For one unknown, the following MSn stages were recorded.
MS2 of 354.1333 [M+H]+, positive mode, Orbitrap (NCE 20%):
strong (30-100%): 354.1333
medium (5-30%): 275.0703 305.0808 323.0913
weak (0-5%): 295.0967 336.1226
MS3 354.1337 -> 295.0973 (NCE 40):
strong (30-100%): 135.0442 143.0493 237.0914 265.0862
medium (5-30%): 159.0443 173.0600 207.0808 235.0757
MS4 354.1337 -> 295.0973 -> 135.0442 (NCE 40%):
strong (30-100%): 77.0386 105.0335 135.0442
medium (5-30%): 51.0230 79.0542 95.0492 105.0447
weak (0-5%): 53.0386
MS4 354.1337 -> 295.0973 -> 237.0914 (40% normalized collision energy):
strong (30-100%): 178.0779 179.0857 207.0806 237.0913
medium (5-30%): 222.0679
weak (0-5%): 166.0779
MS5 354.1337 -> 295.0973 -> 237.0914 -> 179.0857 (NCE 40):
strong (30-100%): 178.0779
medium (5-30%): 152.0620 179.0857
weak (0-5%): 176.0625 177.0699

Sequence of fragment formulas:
C20H20NO5+ -(C2H5NO)-> C18H15O4+ -(C10H8O2)-> C8H7O2+
C20H20NO5+ -(C2H5NO)-> C18H15O4+ -(C2H2O2)-> C16H13O2+ -(C2H2O2)-> C14H11+
Which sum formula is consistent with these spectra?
C20H19NO5
Which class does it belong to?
Hexahydrobenzophenanthridine alkaloids
Pathway, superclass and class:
Alkaloids / Tyrosine alkaloids
SMILES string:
CN1Cc2c(ccc3c2OCO3)C2C(O)Cc3cc4c(cc3C21)OCO4
Chemical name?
Chelidonine
